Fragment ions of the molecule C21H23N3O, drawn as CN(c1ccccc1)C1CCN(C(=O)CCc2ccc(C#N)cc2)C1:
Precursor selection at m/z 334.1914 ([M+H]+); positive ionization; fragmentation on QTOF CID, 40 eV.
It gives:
(70.065,100%) C4H8N+
(93.058,31%) C6H7N+
(107.073,12%) C7H9N+
(108.081,52%) C7H10N+
(111.068,18%) C6H9NO+
(130.066,74%) C9H8N+
(132.081,72%) C9H10N+
(227.119,36%) C14H15N2O+
